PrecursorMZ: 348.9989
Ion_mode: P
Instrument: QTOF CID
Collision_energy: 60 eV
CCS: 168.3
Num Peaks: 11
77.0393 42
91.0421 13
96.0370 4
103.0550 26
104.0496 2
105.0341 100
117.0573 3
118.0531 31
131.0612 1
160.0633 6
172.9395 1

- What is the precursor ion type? [M+H]+
- Which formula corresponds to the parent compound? C15H10BrFN2O2
- Please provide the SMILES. c1(-c2ccccc2)nnc(COc2ccc(F)cc2Br)o1
- Any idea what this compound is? 2-[(2-bromo-4-fluorophenoxy)methyl]-5-phenyl-1,3,4-oxadiazole
